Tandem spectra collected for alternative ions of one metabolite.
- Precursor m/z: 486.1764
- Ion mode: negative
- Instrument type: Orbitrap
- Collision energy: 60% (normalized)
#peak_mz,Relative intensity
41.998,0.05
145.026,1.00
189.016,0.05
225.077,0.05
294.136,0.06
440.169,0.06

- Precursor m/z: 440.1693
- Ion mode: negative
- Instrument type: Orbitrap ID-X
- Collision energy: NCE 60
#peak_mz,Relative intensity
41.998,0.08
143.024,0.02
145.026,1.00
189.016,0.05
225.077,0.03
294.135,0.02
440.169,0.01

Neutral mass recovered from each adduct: 441.1782 from 486.1764 as [M+HCOO]-; 441.1766 from 440.1693 as [M-H]-.
From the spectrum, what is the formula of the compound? C23H22F3N5O
Give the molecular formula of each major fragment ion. from the [M+HCOO]- precursor, 440.169 C23H21F3N5O-; 294.136 C16H16N5O-; 225.077 C12H9N4O-; 41.998 CNO-
Any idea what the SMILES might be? CN1CCN(c2ccc(-c3cccc(NC(=O)c4ccc(C(F)(F)F)cc4)c3)nn2)CC1
